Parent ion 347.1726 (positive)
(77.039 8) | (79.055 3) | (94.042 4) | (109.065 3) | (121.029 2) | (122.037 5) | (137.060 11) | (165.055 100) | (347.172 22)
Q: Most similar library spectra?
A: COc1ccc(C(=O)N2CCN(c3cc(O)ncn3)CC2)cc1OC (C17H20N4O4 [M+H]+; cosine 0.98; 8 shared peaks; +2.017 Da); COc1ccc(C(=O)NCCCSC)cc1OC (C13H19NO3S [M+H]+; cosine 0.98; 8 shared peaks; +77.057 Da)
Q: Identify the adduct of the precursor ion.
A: [M+H]+
Q: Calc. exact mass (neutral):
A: 346.1641
Q: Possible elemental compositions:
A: C11H28Cl2N6O2 (+0.7 ppm), C17H22N4O4 (+3.5 ppm), C17H30O3S2 (+4.9 ppm), C11H27ClN4O6 (+9.9 ppm); 54 CHNOPSFCl formulas within 10 ppm
Q: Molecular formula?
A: C17H22N4O4
Q: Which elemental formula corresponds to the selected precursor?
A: C17H23N4O4+
Q: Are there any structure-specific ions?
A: 77.039 = phenyl
Q: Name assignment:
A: 3,4-dimethoxy-N-methyl-N-{[(2S,3S)-3-(1H-1,2,4-triazol-5-yl)oxolan-2-yl]methyl}benzamide
Q: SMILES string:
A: COc1cc(C(=O)N(C)CC2OCCC2c2ncn[nH]2)ccc1OC
Q: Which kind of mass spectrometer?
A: Bruker timsTOF Pro 2
Q: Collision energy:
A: stepped 20/40/60 eV
Q: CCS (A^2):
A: 186.3
